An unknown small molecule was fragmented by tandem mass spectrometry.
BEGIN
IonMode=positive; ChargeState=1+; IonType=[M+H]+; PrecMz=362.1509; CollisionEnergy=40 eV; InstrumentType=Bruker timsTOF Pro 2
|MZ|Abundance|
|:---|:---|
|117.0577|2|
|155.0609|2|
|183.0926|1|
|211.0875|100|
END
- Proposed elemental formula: C21H19N3O3
- Candidate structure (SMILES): O=C(NC(C(=O)O)c1ccccc1)c1nn(-c2ccccc2)c2c1CCC2
